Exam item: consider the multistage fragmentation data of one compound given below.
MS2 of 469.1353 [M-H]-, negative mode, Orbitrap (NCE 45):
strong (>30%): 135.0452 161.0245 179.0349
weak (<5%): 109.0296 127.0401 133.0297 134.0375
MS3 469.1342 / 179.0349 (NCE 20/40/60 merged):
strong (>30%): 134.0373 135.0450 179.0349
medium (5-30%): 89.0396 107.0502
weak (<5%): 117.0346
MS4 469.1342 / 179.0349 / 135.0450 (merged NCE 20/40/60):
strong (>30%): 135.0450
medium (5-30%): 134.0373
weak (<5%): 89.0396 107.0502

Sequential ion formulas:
C21H25O12-, minus C12H18O8 gives C9H7O4-, minus CO2 gives C8H7O2-
{"formula": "C21H26O12", "smiles": "O=C(C=Cc1ccc(O)c(O)c1)OC1C(O)C=CC(OC2OC(CO)C(O)C(O)C2O)C1O"}
